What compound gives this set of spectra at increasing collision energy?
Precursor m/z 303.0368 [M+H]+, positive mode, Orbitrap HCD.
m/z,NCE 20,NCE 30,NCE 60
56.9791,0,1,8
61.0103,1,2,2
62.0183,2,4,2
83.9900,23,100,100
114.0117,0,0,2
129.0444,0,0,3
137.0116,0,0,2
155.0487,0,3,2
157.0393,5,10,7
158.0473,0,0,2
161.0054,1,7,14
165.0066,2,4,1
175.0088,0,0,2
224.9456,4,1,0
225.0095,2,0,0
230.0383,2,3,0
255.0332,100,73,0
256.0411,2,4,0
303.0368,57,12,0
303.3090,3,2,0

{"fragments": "255.0332 C12H7N4OS+", "formula": "C13H10N4OS2", "smiles": "CSCc1nnc2sc(-c3cc4ccccc4o3)nn12"}
